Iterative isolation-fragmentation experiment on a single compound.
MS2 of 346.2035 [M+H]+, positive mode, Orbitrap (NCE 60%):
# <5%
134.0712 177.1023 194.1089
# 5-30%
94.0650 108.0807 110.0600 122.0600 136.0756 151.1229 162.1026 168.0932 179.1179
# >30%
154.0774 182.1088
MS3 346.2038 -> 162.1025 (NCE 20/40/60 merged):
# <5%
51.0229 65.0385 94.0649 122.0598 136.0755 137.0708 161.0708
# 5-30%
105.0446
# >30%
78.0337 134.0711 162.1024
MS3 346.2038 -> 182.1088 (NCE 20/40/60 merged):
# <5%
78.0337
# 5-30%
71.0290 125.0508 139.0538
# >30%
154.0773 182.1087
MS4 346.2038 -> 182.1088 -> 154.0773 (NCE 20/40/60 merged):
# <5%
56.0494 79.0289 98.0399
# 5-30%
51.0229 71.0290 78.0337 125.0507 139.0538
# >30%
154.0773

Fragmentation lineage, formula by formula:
C18H25FN5O+ -(C9H13FN2O)-> C9H12N3+
C18H25FN5O+ -(C9H12N2O)-> C9H13FN3+ -(C2H4)-> C7H9FN3+
Formula	C18H24FN5O
Smiles	CCc1ncnc(N2CCCN(Cc3ccn(C)c(=O)c3)CC2)c1F
